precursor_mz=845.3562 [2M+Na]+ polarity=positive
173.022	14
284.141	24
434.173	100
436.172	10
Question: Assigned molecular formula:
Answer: C19H29N3O5S
Question: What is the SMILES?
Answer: COc1ccc(C(=O)N2CCN(S(=O)(=O)N(C)C3CCCCC3)CC2)c(O)c1
Question: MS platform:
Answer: Bruker timsTOF Pro 2
Question: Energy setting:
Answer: stepped 20/40/60 eV
Question: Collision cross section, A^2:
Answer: 279.8
